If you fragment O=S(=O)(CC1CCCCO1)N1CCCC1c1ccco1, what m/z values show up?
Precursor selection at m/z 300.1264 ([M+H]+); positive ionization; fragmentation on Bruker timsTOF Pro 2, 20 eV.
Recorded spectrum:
W (below 5%): 72.0814; 77.0391; 91.0548; 300.1266. M (5-30%): 81.0704; 93.0703; 97.0654; 103.0546; 163.0430; 168.1389. S (above 30% of base peak): 121.0650; 232.1008.
Ion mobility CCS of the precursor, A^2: 157.8
